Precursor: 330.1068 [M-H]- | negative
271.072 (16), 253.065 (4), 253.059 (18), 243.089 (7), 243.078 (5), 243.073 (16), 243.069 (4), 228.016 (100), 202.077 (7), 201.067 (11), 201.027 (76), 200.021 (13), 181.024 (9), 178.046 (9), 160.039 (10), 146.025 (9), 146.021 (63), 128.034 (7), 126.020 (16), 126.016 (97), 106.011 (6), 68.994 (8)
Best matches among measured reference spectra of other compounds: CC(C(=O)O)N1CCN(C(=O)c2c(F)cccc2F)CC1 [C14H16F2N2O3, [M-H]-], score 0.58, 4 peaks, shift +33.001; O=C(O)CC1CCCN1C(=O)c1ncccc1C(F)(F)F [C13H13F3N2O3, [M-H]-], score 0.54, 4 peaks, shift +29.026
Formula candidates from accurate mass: C10H15F2N9S (+0.5 ppm), C14H16F3N3O3 (-0.9 ppm), C11H23ClFN3O3S (+2.4 ppm), C10H26N3O3PS2 (-3.8 ppm); 59 CHNOPSFCl formulas within 10 ppm
Provide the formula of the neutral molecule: C14H16F3N3O3
Proposed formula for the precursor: C14H15F3N3O3-
What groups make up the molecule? amide, alcohol, pyridine, piperidine, trifluoromethyl
Assigned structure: NC(=O)CC1(O)CCCN(C(=O)c2cccc(C(F)(F)F)n2)C1
Instrument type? Bruker timsTOF Pro 2
Which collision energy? 40 eV
Collision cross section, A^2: 169.6
